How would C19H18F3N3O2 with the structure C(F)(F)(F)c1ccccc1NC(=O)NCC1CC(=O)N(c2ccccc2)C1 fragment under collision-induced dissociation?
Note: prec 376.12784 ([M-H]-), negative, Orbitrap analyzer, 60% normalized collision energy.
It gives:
1) 100.01872 [2] "C7H2N-"
2) 120.02502 [10] "C7H3FN-"
3) 140.03124 [10] "C7H4F2N-"
4) 160.03737 [100] "C7H5F3N-"
